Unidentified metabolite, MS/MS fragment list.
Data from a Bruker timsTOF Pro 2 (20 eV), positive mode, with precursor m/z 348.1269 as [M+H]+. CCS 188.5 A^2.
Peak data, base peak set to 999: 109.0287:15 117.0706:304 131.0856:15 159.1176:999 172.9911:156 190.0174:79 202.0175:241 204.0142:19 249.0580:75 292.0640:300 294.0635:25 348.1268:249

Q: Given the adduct [M+H]+, what is the neutral mass? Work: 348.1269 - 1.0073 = 347.1196 Da.
Formula: C18H21NO4S, +1.4 ppm, RDBE 9 (one of 72 candidates at 10 ppm).
So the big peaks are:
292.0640 C14H14NO4S+, loss of C4H8
202.0175 C7H8NO4S+, loss of C11H14
190.0174 C6H8NO4S+, loss of C12H14
172.9911 C6H5O4S+, loss of C12H17N
159.1176 C12H15+, loss of C6H7NO4S
117.0706 C9H9+, loss of C9H13NO4S
Fragments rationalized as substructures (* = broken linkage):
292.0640 *C(*)(CNC(=O)c1ccc(S(C)(=O)=O)o1)c1ccccc1
202.0175 *CNC(=O)c1ccc(S(C)(=O)=O)o1
190.0174 *NC(=O)c1ccc(S(C)(=O)=O)o1
172.9911 *C(=O)c1ccc(S(C)(=O)=O)o1
The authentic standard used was N-[(2,2-dimethyl-1-phenylcyclopropyl)methyl]-5-methanesulfonylfuran-2-carboxamide, C18H21NO4S, SMILES CC1(C)CC1(CNC(=O)c1ccc(S(C)(=O)=O)o1)c1ccccc1.
